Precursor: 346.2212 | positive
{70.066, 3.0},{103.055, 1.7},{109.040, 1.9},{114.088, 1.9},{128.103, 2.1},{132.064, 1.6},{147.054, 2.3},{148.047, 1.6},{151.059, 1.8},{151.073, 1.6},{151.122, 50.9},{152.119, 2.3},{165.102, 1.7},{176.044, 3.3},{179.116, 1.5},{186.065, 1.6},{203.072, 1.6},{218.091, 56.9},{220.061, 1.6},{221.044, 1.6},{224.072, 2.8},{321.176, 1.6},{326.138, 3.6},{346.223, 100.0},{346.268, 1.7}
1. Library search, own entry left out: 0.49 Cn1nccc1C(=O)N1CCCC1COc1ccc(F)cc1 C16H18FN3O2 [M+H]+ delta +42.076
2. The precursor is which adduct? [M+Na]+
3. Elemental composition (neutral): C16H29N5O2
4. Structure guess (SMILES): CCN1CCCN(C(=O)NCCCc2nc(C(C)C)no2)CC1
5. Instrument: Bruker timsTOF Pro 2
6. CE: stepped 20/40/60 eV
7. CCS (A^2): 180.1
